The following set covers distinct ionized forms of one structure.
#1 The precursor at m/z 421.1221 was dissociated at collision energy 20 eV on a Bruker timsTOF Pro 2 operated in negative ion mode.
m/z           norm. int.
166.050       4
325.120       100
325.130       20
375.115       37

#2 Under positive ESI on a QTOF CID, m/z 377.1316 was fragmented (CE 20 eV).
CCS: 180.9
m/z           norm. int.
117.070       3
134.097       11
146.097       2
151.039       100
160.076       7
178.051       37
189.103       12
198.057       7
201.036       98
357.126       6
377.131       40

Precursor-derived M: 376.1239 from 421.1221 as [M+HCOO]-, 376.1243 from 377.1316 as [M+H]+.
1. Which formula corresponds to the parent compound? C19H18F2N2O4
2. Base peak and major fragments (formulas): from the [M+H]+ precursor, 357.126 C19H18FN2O4+, 201.036 C9H7F2O3+, 198.057 C9H9FNO3+, 160.076 C10H10NO+, 151.039 C8H7O3+
3. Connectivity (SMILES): O=C(NCc1cc2c(cc1OC(F)F)OCO2)NCC1Cc2ccccc21
